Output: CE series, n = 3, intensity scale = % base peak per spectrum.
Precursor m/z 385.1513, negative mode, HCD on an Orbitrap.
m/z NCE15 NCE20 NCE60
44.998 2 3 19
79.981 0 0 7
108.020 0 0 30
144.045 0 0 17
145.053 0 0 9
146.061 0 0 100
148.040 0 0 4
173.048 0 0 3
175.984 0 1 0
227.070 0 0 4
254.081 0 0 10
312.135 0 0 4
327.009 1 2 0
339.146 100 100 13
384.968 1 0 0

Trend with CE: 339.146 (C18H19N4O3-) dominant early, 146.061 (C9H8NO-) dominant late.
Q: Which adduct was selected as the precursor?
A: [M+HCOO]-
Q: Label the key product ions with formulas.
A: 339.146 C18H19N4O3-, 146.061 C9H8NO-, 144.045 C9H6NO-, 108.020 C4H2N3O-
Q: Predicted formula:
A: C18H20N4O3
Q: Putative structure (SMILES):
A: O=C1CCc2cc(C(=O)Nc3cnn(CC4CCCO4)c3)ccc2N1
